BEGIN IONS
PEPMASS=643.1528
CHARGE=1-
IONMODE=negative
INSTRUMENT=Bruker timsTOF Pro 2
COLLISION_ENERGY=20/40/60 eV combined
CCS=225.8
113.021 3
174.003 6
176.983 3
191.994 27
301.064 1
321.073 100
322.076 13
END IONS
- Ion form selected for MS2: [2M-H]-
- What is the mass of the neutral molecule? 322.0799
- From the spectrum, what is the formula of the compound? C12H16F2N2O4S
- Fragment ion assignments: 174.003 C6H5FNO2S-
- Compound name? (2S)-6-amino-2-(2,3-difluorobenzenesulfonamido)hexanoic acid
- Resolved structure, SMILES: NCCCCC(NS(=O)(=O)c1cccc(F)c1F)C(=O)O
